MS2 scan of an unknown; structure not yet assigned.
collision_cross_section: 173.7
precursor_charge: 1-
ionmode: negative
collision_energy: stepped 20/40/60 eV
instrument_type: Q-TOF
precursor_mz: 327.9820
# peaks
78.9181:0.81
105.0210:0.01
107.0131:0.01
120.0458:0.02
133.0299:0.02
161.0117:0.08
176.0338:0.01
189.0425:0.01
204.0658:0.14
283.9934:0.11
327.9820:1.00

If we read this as [M-H]-, the neutral should be 327.9820 + 1.0073 = 328.9893 Da.
The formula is C12H12BrNO5 (-1.8 ppm, RDBE 7).
Proposed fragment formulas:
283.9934 C11H11BrNO3-, loss of carbon dioxide (CO2)
204.0658 C11H10NO3-, loss of CHBrO2
78.9181 Br-, loss of C12H11NO5; bromide
These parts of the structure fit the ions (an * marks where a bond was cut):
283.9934 *C(C)NC(=O)c1cc(Br)c2c(c1)OCCO2
204.0658 *c1cc(C(=O)NC(*)C)cc2c1OCCO2
Assigned: (2S)-2-[(8-bromo-2,3-dihydro-1,4-benzodioxin-6-yl)formamido]propanoic acid / C12H12BrNO5 / c12cc(C(=O)NC(C)C(=O)O)cc(Br)c1OCCO2
